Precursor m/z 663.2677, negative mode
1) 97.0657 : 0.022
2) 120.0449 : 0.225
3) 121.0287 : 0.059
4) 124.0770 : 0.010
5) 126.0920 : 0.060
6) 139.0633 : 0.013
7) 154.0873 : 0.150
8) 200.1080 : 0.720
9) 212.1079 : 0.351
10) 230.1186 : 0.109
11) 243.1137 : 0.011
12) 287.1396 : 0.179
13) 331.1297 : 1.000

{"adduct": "[2M-H]-", "neutral_mass": "332.1372", "formula": "C17H20N2O5", "precursor_ion": "C34H39N4O10-", "fragments": "331.1297 C17H19N2O5-, 212.1079 C14H14NO-, 200.1080 C13H14NO-", "smiles": "CNC(=O)C12CCOCC1CN(C(=O)c1cccc(C(=O)O)c1)C2", "name": "3-[(3aR,7aR)-7a-(methylcarbamoyl)-octahydropyrano[3,4-c]pyrrole-2-carbonyl]benzoic acid", "instrument": "Bruker timsTOF Pro 2", "collision_energy": "60 eV", "ccs": "253.1"}
